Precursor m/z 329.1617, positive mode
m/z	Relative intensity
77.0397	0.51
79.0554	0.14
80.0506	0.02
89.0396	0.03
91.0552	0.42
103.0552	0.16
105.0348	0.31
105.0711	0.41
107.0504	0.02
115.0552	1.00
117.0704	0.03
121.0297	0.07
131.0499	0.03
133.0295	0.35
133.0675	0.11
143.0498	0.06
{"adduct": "[M+H]+", "formula": "C17H20N4O3", "fragments": "133.0295 C8H5O2+, 115.0552 C9H7+, 105.0711 C8H9+, 105.0348 C7H5O+, 103.0552 C8H7+, 91.0552 C7H7+, 79.0554 C6H7+, 77.0397 C6H5+", "groups": "amide; methoxy; benzene ring; pyrrolidine", "smiles": "[nH]1cc(C2CN(C(=O)c3ccccc3OC3CC3)CC2OC)nn1", "instrument": "Bruker timsTOF Pro 2", "collision_energy": "60 eV", "ccs": "259.4"}
